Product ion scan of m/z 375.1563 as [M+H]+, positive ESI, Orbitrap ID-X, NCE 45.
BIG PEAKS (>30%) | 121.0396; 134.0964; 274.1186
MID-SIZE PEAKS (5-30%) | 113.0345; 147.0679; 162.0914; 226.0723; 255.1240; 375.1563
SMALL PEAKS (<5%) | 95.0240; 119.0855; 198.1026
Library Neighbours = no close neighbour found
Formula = C20H18N6O2
Fragments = 162.0914 C10H12NO+, 147.0679 C9H9NO+, 134.0964 C9H12N+
Class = Benzene and substituted derivatives / Anilides
Smiles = Cc1ccc(C)c(NC(=O)Cn2cnc(-c3noc(-c4ccncc4)n3)c2)c1
